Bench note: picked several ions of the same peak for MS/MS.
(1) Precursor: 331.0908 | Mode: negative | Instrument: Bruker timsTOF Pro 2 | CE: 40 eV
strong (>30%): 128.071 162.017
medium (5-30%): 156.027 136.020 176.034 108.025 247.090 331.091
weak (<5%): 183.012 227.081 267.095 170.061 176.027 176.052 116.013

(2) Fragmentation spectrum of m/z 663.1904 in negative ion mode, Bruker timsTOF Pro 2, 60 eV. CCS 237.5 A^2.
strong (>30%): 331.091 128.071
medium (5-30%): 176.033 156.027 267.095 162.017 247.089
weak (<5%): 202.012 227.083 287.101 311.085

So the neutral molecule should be 332.0981 from 331.0908 as [M-H]-, 332.0988 from 663.1904 as [2M-H]-.
{"formula": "C14H15F3N2O4", "fragments": "from the [2M-H]- precursor, 331.091 C14H14F3N2O4-; 247.089 C13H12FN2O2-; 176.033 C7H5F3NO-; 156.027 C7H4F2NO-; 128.071 C6H10NO2-", "smiles": "O=C(O)C1CCN(C(=O)Cn2cccc(C(F)(F)F)c2=O)CC1", "name": "1-{2-[2-oxo-3-(trifluoromethyl)-1,2-dihydropyridin-1-yl]acetyl}piperidine-4-carboxylic acid"}
